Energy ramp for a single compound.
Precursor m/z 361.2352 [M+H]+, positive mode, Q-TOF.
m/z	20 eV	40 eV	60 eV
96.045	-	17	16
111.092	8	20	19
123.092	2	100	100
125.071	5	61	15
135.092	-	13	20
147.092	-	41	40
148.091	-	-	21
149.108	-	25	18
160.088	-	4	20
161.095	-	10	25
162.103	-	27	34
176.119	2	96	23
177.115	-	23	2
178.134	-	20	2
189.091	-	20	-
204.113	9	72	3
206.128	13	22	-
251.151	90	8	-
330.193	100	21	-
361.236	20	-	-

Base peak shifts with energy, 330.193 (C17H24N5O2+) first, then 123.092 (C7H11N2+) at the top of the ramp.
Q: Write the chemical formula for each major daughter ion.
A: 330.193 C17H24N5O2+; 251.151 C12H19N4O2+; 206.128 C11H16N3O+; 204.113 C11H14N3O+; 178.134 C10H16N3+; 177.115 C9H13N4+; 176.119 C10H14N3+; 162.103 C9H12N3+
Q: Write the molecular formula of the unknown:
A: C18H28N6O2
Q: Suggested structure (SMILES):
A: Cc1nn(C)c(C)c1C1C(NCc2noc(C(C)(C)C)n2)CC(=O)N1C
